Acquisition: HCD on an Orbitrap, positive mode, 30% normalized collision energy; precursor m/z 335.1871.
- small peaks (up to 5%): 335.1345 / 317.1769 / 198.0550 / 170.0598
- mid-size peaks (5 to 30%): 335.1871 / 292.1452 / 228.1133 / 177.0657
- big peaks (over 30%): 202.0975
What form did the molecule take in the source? [M+H]+. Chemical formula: C20H22N4O. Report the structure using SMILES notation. C(=O)(c1cn2cc(C)ccc2n1)N1CCN(c2ccccc2C)CC1. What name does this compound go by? 1-{6-METHYLIMIDAZO[1,2-A]PYRIDINE-2-CARBONYL}-4-(2-METHYLPHENYL)PIPERAZINE.
